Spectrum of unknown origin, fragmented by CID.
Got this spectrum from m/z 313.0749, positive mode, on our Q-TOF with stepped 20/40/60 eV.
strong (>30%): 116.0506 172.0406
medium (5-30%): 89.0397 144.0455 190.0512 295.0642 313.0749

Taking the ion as [M+H]+, the neutral mass is 313.0749 - 1.0073 = 312.0676 Da.
73 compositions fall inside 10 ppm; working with C17H13ClN2O2 (+3.4 ppm; RDBE 12).
Formulas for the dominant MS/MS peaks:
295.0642 C17H12ClN2O+, loss of water (H2O)
172.0406 C10H6NO2+, loss of C7H8ClN
144.0455 C9H6NO+, loss of C8H8ClNO
116.0506 C8H6N+, loss of C9H8ClNO2
89.0397 C7H5+, loss of C10H9ClN2O2
Substructures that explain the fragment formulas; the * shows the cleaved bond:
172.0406 *C(=O)c1coc(-c2ccccc2)n1
144.0455 *c1coc(-c2ccccc2)n1
89.0397 *c1ccc(C)cc1*
Structure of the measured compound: N-(2-chloro-4-methylphenyl)-2-phenyl-1,3-oxazole-4-carboxamide, C17H13ClN2O2, Cc1ccc(NC(=O)c2coc(-c3ccccc3)n2)c(Cl)c1.
